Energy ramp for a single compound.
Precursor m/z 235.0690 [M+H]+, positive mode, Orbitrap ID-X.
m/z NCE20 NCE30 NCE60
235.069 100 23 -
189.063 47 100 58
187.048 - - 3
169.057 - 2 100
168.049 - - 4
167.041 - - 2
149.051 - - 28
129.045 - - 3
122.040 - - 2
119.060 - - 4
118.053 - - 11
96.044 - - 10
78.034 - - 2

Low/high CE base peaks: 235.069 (C9H10F3N2O2+) / 169.057 (C8H7F2N2+).
{"formula": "C9H9F3N2O2", "smiles": "O=C(O)C1CCCn2cc(C(F)(F)F)nc21"}
